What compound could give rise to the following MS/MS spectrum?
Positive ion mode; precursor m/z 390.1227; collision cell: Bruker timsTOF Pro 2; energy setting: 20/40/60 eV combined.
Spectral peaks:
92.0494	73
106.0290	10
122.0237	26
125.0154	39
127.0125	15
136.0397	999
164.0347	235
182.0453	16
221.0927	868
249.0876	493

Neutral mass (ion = [M+H]+): 390.1227 - 1.0073 = 389.1154 Da.
135 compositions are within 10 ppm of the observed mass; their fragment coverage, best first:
C17H19N5O4S -0.9 ppm, 100%
C15H13F2N9O2 -1.6 ppm, 100%
C14H17F2N5O6 +1.9 ppm, 100%
C19H20ClN3O4 +3.1 ppm, 100%
C19H20ClN3O4 and C17H19N5O4S explain the fragments about equally well. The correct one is C19H20ClN3O4 (+3.1 ppm, RDBE 11).
Product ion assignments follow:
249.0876 C12H13N2O4+, loss of C7H8ClN
221.0927 C11H13N2O3+, loss of C8H8ClNO
164.0347 C8H6NO3+, loss of C11H15ClN2O
136.0397 C7H6NO2+, loss of C12H15ClN2O2
92.0494 C6H6N+, loss of C13H15ClN2O4
Annotation: CCN(CC(=O)NCc1ccc(Cl)cc1)C(=O)c1cccc(C(=O)OC)n1, C19H20ClN3O4
